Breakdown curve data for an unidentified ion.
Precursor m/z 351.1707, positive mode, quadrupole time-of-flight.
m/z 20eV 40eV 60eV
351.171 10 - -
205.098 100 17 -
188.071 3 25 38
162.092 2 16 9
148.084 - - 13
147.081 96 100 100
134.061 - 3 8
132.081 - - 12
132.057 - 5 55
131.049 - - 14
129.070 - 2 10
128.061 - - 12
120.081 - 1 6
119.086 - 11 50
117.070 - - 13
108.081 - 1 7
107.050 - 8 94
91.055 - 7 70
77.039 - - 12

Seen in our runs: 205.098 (C11H13N2O2+) tops the low-energy scan, 147.081 (C10H11O+) tops the high-energy scan.
ADDUCT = [M+H]+
FORMULA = C21H22N2O3
SMILES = CN1C(=O)CCc2cc(C(=O)NC3CCCc4c(O)cccc43)ccc21
NAME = N-(5-hydroxy-1,2,3,4-tetrahydronaphthalen-1-yl)-1-methyl-2-oxo-1,2,3,4-tetrahydroquinoline-6-carboxamide
